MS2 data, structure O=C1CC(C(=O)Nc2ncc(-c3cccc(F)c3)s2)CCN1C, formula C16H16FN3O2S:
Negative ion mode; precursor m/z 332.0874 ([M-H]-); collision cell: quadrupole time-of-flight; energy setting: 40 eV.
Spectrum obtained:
(180.078 999) (192.017 544) (193.024 495) (165.006 344) (159.037 326) (166.013 291) (332.088 241) (178.014 31)
Collision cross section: 181.9
